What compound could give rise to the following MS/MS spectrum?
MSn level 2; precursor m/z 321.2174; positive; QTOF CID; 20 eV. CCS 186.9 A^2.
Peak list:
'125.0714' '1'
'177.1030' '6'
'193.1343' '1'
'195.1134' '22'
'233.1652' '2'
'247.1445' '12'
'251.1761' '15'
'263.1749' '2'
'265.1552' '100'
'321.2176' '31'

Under [M+H]+, neutral M equals 321.2174 - 1.0073 = 320.2101 Da.
The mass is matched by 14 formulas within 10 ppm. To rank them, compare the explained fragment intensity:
C18H28N2O3 +0.4 ppm, 99%
C11H28N8OS -1.7 ppm, 93%
C16H30F2N2S +1.1 ppm, 62%
The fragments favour C18H28N2O3 (+0.4 ppm; RDBE 6).
Explained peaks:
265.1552 C14H21N2O3+, loss of C4H8
251.1761 C14H23N2O2+, loss of C4H6O
247.1445 C14H19N2O2+, loss of C4H10O
195.1134 C10H15N2O2+, loss of C8H14O
177.1030 C10H13N2O+, loss of C8H16O2
So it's CC1(C)CC(NCc2ccnc(OC3CCOC3)c2)C(C)(C)O1, which fits C18H28N2O3.
